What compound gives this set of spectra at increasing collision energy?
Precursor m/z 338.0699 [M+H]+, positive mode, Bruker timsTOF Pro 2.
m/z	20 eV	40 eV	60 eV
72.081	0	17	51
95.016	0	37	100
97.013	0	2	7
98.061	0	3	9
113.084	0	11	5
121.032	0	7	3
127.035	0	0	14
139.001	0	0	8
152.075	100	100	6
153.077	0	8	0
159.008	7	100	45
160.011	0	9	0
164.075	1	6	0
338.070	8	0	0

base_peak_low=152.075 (C5H14NO2S+); base_peak_high=95.016 (C2H7O2S+)
1. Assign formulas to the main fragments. 152.075 C5H14NO2S+, 113.084 C6H11NO+, 95.016 C2H7O2S+, 72.081 C4H10N+
2. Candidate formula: C13H17F2NO3S2
3. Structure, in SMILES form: CC(CS(C)(=O)=O)N(C)C(=O)CSc1ccc(F)c(F)c1
